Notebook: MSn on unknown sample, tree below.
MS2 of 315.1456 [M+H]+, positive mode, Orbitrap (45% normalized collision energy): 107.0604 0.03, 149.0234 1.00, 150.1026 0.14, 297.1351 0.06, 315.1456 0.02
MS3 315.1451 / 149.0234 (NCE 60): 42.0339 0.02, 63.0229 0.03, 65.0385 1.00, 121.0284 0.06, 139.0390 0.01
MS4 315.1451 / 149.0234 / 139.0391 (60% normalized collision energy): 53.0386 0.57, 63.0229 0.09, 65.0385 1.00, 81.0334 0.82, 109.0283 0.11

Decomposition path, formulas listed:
C16H19N4O3+, minus C8H14N4 gives C8H5O3+
Question: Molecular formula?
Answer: C16H18N4O3
Question: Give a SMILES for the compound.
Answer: Cc1cc(N(C)C)nc(CNC(=O)c2ccc3c(c2)OCO3)n1
